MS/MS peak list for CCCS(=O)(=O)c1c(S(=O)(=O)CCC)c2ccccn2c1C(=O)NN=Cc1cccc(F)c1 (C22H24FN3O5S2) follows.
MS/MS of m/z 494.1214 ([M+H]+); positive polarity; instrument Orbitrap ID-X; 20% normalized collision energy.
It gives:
strong (>30%): 314.0152 [C12H12NO5S2+] 356.0616 [C15H18NO5S2+]
medium (5-30%): 223.0660 330.0827 [C14H20NO4S2+]
weak (<5%): 332.0255
